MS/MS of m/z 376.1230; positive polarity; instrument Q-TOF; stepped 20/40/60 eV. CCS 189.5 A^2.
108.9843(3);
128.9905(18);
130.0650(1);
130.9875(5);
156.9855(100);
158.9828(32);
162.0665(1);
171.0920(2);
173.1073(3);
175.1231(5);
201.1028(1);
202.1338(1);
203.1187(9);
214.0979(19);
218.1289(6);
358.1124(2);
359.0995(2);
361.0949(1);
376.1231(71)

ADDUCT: [M+H]+
CANDIDATE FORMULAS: C19H19ClFN3O2 (+2.0 ppm), C18H19FN3O3P (+2.4 ppm), C22H15F2N3O (-6.9 ppm); 103 CHNOPSFCl formulas within 10 ppm
FORMULA: C19H19ClFN3O2
GROUPS: amide; aniline nitrogen; benzene ring; piperidine; aryl fluoride; aryl chloride
SMILES: c1(N2CCCCC2)ccc(C(N)=O)cc1NC(=O)c1ccc(Cl)cc1F
